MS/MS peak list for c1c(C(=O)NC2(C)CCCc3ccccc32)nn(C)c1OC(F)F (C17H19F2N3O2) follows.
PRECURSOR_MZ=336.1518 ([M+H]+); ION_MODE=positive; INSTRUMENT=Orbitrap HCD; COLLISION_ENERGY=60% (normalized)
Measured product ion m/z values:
193.0421 100
175.0316 12 C6H5F2N2O2+
145.1011 59 C11H13+
143.0854 4 C11H11+
130.0775 6 C5H9FN3+
125.0344 13 C5H5N2O2+
117.0697 26 C9H9+
105.0696 7 C8H9+
91.0539 12 C7H7+
